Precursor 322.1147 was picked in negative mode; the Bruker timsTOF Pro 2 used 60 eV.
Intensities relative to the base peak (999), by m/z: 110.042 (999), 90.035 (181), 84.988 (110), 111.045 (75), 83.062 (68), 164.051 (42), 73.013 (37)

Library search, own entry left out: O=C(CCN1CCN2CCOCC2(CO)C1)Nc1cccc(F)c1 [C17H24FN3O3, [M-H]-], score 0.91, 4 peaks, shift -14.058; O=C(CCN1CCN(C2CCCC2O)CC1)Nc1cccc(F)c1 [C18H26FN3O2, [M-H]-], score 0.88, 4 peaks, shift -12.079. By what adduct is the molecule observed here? [M-H]-. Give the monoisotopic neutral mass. 323.1216. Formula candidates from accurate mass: C14H18FN5OS (+1.1 ppm), C10H21ClF3N3O3 (-1.2 ppm), C8H18ClF4N7 (-8.8 ppm), C11H22FN5OS2 (-9.3 ppm); 42 CHNOPSFCl formulas within 10 ppm. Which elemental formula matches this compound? C14H18FN5OS. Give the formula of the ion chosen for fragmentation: C14H17FN5OS-. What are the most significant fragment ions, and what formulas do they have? 164.051 C9H7FNO-; 110.042 C6H5FN-; 90.035 C6H4N-; 73.013 C3H5S-. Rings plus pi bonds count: 8. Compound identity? N-(3-fluorophenyl)-2-{[(1-propyl-1H-1,2,3,4-tetrazol-5-yl)methyl]sulfanyl}propanamide. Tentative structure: C(SC(C)C(=O)Nc1cccc(F)c1)c1nnnn1CCC.
